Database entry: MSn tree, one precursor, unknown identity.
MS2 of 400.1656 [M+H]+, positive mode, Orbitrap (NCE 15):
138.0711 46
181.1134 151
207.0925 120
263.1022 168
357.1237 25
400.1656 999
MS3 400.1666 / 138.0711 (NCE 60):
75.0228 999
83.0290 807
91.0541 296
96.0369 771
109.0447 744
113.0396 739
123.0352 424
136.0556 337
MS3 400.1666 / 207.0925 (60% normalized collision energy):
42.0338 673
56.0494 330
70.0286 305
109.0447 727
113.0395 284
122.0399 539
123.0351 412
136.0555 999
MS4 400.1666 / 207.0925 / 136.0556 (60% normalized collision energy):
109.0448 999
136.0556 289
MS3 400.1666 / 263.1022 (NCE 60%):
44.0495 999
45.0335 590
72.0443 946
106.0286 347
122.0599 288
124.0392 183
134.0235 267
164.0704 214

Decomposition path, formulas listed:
C21H23FN3O4+, minus C13H14N2O4 gives C8H9FN+
C21H23FN3O4+, minus C10H11NO3 gives C11H12FN2O+, minus C3H5NO gives C8H7FN+
C21H23FN3O4+, minus C8H8FN gives C13H15N2O4+
Formula: C21H22FN3O4
Smiles: CC1(C)Oc2ccc(NC(=O)C(=O)N3CCN(c4ccc(F)cc4)CC3)cc2O1
